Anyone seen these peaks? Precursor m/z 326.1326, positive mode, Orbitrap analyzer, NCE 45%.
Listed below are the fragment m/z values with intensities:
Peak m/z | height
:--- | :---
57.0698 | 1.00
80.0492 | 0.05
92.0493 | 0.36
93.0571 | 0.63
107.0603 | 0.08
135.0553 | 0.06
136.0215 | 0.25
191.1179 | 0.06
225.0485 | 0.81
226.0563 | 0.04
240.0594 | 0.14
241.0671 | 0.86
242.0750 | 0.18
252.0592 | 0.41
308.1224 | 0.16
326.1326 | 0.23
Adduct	[M+H]+
Neutral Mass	325.1249
Precursor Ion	C18H20N3OS+
Fragments	225.0485 C13H9N2S+; 93.0571 C6H7N+; 57.0698 C4H9+
Diagnostic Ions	57.0698 = butyl cation
Formula	C18H19N3OS
Rdbe	11
Groups	amide, benzene ring, pyridine, thiazole
Smiles	CC(C)(C)C(=O)N(Cc1ccccn1)c1nc2ccccc2s1
